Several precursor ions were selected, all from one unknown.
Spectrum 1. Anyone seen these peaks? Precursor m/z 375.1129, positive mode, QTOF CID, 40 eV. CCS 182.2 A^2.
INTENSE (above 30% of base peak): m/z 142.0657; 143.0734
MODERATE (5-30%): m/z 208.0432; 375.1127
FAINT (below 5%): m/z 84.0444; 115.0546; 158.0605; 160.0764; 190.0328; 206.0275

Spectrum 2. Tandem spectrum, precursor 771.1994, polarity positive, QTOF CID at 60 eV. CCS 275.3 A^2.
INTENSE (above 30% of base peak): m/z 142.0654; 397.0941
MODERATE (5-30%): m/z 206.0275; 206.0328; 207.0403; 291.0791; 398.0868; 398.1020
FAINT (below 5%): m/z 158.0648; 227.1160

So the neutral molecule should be 374.1056 from 375.1129 as [M+H]+; 374.1051 from 771.1994 as [2M+Na]+.
- Empirical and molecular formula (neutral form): C17H18N4O4S
- Write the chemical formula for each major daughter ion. from the [2M+Na]+ precursor, 397.0941 C17H18N4NaO4S+, 142.0654 C10H8N+
- Enter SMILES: Cc1noc(C2COCCN2S(=O)(=O)c2ccc(C)c3ncccc23)n1
